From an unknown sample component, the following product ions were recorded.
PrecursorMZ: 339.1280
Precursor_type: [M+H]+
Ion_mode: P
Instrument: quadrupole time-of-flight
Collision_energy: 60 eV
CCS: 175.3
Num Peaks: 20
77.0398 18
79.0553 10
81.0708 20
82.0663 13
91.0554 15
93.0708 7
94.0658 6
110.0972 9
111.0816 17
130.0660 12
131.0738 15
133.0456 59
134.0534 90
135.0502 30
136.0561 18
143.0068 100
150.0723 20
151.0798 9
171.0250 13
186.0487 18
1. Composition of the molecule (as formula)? C17H20ClFN2O2
2. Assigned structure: O=C(NC1CC1c1c(F)cccc1Cl)NC1CC12CCOCC2
